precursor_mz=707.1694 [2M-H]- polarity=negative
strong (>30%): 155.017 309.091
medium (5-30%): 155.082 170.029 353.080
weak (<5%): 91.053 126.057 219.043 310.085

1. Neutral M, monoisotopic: 354.0886
2. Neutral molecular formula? C15H18N2O6S
3. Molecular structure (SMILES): Cc1cc(S(=O)(=O)N2CCC3OCC(=O)NC3C2)ccc1C(=O)O
4. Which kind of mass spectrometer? Bruker timsTOF Pro 2
5. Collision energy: 60 eV
6. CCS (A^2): 247.1
